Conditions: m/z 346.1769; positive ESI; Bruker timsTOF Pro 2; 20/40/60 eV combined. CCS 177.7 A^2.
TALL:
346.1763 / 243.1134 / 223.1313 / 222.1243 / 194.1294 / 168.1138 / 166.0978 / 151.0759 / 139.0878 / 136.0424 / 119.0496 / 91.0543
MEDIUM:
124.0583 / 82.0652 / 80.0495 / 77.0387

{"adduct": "[M+H]+", "neutral_mass": "345.1689", "precursor_ion": "C18H24N3O4+", "fragments": "222.1243 C11H16N3O2+; 194.1294 C10H16N3O+; 168.1138 C8H14N3O+; 166.0978 C8H12N3O+; 151.0759 C9H11O2+; 139.0878 C7H11N2O+; 119.0496 C8H7O+; 91.0543 C7H7+", "diagnostic_ions": "77.0387 = phenyl", "formula": "C18H23N3O4", "smiles": "COc1ccc(OC(C)C(=O)N2CCCC(c3nc(C)no3)C2)cc1", "name": "2-(4-methoxyphenoxy)-1-[3-(3-methyl-1,2,4-oxadiazol-5-yl)piperidin-1-yl]propan-1-one"}
